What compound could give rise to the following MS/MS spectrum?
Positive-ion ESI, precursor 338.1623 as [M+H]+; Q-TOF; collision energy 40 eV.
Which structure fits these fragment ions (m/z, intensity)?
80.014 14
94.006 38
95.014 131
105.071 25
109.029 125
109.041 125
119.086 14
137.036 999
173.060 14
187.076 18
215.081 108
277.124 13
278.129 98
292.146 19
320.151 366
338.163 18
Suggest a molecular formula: C18H19N5O2. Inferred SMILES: c1cc(=O)n(C)nc1C(=O)Nc1cc(CCc2ccccc2C)n[nH]1. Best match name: 1-methyl-N-{3-[2-(2-methylphenyl)ethyl]-1H-pyrazol-5-yl}-6-oxo-1,6-dihydropyridazine-3-carboxamide.
